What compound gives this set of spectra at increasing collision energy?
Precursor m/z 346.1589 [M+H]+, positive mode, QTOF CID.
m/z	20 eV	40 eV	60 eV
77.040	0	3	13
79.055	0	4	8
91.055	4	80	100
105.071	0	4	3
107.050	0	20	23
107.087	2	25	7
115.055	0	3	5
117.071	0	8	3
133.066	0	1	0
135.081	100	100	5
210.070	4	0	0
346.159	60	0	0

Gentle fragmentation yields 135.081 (C9H11O+) as the main ion, while stronger fragmentation makes 91.055 (C7H7+) the main ion.
- For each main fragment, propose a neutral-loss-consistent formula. 135.081 C9H11O+; 107.087 C8H11+; 107.050 C7H7O+; 91.055 C7H7+; 77.040 C6H5+
- Which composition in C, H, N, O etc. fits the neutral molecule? C18H23N3O2S
- Suggested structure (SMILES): CCOc1ccccc1CN1CCN(C(=O)c2cscn2)C(C)C1
